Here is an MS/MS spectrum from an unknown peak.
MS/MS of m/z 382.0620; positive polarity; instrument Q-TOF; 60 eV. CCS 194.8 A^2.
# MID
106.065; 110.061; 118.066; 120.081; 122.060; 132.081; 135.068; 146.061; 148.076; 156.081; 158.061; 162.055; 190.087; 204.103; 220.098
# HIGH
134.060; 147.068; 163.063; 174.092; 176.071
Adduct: [M+H]+
Formula: C18H17Cl2NO4
Smiles: c1(Cl)cccc(Cl)c1OCC(O)COc1ccc2c(c1)NC(=O)CC2
Name: 7-[3-(2,6-dichlorophenoxy)-2-hydroxypropoxy]-1,2,3,4-tetrahydroquinolin-2-one
